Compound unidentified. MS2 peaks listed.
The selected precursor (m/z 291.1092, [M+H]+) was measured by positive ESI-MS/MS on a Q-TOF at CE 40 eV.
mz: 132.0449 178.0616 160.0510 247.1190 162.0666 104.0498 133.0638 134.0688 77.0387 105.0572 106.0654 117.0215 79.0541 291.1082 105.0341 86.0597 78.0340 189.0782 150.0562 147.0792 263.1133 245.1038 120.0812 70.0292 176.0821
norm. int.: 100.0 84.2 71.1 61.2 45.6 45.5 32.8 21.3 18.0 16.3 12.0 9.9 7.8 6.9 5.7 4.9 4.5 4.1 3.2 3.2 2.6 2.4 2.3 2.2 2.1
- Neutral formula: C13H14N4O4
- Which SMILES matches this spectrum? Cn1nnc2cc(C(=O)N3CCOCC3C(=O)O)ccc21
